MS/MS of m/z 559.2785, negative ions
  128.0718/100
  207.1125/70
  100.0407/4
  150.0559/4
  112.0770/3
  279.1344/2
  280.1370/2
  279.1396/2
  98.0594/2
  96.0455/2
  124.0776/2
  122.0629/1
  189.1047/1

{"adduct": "[2M-H]-", "neutral_mass": "280.1423", "formula": "C14H20N2O4", "fragments": "207.1125 C11H15N2O2-, 128.0718 C6H10NO2-, 100.0407 C4H6NO2-", "smiles": "Cc1noc(C)c1CCC(=O)N(CCC(=O)O)C1CC1", "instrument": "Bruker timsTOF Pro 2", "collision_energy": "60 eV", "ccs": "231.2"}
